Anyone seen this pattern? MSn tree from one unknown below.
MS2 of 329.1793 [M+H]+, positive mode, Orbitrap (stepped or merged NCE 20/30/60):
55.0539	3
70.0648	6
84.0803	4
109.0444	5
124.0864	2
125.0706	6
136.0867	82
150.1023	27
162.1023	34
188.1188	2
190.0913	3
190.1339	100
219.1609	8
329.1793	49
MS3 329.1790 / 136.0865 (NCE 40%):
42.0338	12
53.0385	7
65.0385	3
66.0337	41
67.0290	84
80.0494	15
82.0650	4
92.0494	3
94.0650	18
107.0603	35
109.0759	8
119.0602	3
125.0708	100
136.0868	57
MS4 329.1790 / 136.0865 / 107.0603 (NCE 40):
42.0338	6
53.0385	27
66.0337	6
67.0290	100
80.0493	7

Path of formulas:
C18H25N4S+, minus C11H15NS gives C7H10N3+, minus CH3N gives C6H7N2+
formula: C18H24N4S
smiles: Cc1cc(C)nc(N2CCC(N3CCc4sccc4C3)CC2)n1
